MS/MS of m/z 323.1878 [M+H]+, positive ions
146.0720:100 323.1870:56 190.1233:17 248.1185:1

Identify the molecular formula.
C19H22N4O
Sum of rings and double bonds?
11
Inferred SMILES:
CN(CC1OCCN(C)C1c1ccccc1)c1ncccc1C#N
What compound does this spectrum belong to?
2-[methyl({[(2S,3S)-4-methyl-3-phenylmorpholin-2-yl]methyl})amino]pyridine-3-carbonitrile
Instrument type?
Bruker timsTOF Pro 2
CE:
20 eV
CCS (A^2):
172.8
